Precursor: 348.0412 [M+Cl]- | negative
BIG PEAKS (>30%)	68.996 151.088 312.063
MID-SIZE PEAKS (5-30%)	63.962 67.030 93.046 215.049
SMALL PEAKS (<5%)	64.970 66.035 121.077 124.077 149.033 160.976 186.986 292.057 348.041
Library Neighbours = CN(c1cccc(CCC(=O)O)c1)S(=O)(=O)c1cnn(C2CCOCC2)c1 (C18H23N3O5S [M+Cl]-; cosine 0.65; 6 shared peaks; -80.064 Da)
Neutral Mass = 313.0708
Candidate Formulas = C12H12FN3O6 (+2.5 ppm), C10H14F3N3O3S (+3.2 ppm), C16H15N3S2 (+3.4 ppm), C21H9F2N (+4.8 ppm); 31 CHNOPSFCl formulas within 5 ppm
Formula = C10H14F3N3O3S
Fragments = 312.063 C10H13F3N3O3S-; 215.049 C8H11N2O3S-; 151.088 C8H11N2O-; 68.996 CF3-; 67.030 C3H3N2-
Neutral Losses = ClH (hydrogen chloride) to 312.063
Smiles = O=S(=O)(NCC(F)(F)F)c1cnn(C2CCOCC2)c1
Instrument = Orbitrap ID-X, MSn scans merged into one pseudo-MS2
Collision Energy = merged NCE 15/20/40/60
